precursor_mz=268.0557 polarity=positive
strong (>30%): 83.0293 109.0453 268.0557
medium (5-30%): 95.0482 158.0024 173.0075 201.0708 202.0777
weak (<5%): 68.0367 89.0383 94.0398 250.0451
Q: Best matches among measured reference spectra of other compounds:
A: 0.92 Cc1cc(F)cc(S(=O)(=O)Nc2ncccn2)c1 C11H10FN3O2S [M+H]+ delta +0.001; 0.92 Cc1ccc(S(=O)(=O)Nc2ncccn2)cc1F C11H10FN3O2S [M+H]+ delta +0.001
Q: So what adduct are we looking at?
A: [M+H]+
Q: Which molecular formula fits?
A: C11H10FN3O2S
Q: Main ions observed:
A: 173.0075 C7H6FO2S+; 158.0024 C4H4N3O2S+; 109.0453 C7H6F+
Q: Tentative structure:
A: Cc1c(F)cccc1S(=O)(=O)Nc1ncccn1
Q: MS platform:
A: Bruker timsTOF Pro 2
Q: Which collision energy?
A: stepped 20/40/60 eV
Q: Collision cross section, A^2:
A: 153.1
